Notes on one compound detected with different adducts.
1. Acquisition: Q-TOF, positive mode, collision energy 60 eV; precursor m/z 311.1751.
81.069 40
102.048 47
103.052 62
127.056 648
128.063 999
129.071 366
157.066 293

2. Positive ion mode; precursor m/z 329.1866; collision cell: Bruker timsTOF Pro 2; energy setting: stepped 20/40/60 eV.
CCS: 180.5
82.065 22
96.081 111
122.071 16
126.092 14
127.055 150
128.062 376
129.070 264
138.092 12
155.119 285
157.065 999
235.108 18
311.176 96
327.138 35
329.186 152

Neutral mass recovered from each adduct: 328.1784 from 311.1751 as [M+H-H2O]+, 328.1793 from 329.1866 as [M+H]+.
{"formula": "C19H24N2O3", "fragments": "from the [M+H]+ precursor, 157.065 C11H9O+; 155.119 C8H15N2O+; 129.070 C10H9+; 128.062 C10H8+; 127.055 C10H7+", "smiles": "CNC(=O)CC1(O)CCCN(C(=O)c2ccc3c(c2)CCC=C3)C1"}
